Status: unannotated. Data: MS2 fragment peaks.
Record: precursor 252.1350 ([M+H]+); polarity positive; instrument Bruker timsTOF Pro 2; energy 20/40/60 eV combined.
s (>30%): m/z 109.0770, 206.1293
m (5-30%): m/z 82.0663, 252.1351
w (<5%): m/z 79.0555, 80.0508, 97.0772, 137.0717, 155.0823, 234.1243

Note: [M+H]+ assumed; M = 252.1350 - 1.0073 = 251.1277 Da.
Mass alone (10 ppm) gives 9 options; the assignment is C12H17N3O3, error +2.9 ppm, RDBE 6.
Interpreting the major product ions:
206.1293 C11H16N3O+, loss of formic acid (or H2O + CO) (CH2O2)
137.0717 C7H9N2O+, loss of C5H9NO2
109.0770 C6H9N2+, loss of C6H9NO3
82.0663 C5H8N+, loss of C7H10N2O3
Cleaved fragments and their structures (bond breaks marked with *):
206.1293 *C1(NC(=O)Cn2nc(C)cc2C)CCC1
137.0717 *C(=O)Cn1nc(C)cc1C
109.0770 *Cn1nc(C)cc1C
All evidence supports C12H17N3O3 with the connectivity Cc1cc(C)n(CC(=O)NC2(C(=O)O)CCC2)n1.
